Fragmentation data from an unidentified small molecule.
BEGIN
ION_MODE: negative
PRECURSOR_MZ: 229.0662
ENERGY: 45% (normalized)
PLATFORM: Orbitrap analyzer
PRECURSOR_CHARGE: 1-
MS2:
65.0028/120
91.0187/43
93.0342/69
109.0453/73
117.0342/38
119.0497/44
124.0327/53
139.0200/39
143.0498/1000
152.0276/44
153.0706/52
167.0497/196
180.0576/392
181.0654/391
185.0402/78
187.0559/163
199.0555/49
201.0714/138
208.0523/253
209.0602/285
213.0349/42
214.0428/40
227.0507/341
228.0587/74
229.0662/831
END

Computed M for [M-H]-: 229.0662 + 1.0073 = 230.0735
9 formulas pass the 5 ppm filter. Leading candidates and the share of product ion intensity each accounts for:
C14H11FO2 -3.6 ppm, 100%
C5H13F2N4O2P -4.1 ppm, 97%
C6H13ClF2N4O -4.9 ppm, 92%
Tied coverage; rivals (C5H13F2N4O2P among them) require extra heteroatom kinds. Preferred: C14H11FO2, -3.6 ppm, RDBE 9.
The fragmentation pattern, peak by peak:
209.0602 C14H9O2-, loss of hydrogen fluoride (FH)
201.0714 C13H10FO-, loss of carbon monoxide (CO)
181.0654 C13H9O-, loss of CHFO
119.0497 C8H7O-, loss of C6H3FO
109.0453 C7H6F-, loss of C7H4O2
93.0342 C6H5O-, loss of C8H5FO
91.0187 C6H3O-, loss of C8H7FO
We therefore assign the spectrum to Oc1ccc(C=Cc2cc(O)cc(F)c2)cc1, a compound of formula C14H11FO2.
